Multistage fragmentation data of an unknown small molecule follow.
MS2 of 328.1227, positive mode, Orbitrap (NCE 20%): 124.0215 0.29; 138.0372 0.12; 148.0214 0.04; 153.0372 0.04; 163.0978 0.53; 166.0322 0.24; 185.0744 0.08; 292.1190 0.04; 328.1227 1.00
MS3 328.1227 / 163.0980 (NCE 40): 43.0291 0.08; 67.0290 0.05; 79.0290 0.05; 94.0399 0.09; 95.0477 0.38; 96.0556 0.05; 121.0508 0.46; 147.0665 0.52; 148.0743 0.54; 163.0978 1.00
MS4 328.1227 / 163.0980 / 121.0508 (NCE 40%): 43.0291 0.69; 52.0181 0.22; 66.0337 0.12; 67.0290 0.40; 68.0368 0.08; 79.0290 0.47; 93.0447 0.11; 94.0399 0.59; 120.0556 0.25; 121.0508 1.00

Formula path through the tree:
C16H18N5OS+, minus C8H7NOS gives C8H11N4+, minus C3H6 gives C5H5N4+
{"adduct": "[M+H]+", "formula": "C16H17N5OS", "smiles": "c1ccccc1NC(=O)CSc1ccc2nnc(C(C)C)n2n1"}
